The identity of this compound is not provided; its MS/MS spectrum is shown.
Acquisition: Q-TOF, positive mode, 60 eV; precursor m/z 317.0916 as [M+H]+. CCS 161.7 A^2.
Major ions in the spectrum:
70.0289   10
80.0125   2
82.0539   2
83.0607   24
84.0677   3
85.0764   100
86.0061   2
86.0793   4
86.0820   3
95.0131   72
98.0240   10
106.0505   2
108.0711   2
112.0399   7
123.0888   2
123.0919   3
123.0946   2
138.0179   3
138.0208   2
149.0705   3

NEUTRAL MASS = 316.0841
PRECURSOR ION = C11H17N4O5S+
FRAGMENTS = 112.0399 C5H6NO2+; 95.0131 C5H3O2+; 85.0764 C4H9N2+; 83.0607 C4H7N2+; 70.0289 C3H4NO+
FORMULA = C11H16N4O5S
RDBE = 6
GROUPS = amide, sulfonamide, urea, piperazine, furan
SMILES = CNC(=O)N1CCN(S(=O)(=O)c2ccc(C(N)=O)o2)CC1
NAME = 4-[(5-carbamoylfuran-2-yl)sulfonyl]-N-methylpiperazine-1-carboxamide
